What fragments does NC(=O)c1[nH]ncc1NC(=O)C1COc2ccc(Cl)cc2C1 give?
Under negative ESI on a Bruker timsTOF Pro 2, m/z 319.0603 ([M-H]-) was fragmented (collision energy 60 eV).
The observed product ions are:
Tall: 167.0273 153.0107 82.0415
Medium: 153.0163 108.0199
Short: 134.0377 126.9949 107.0368
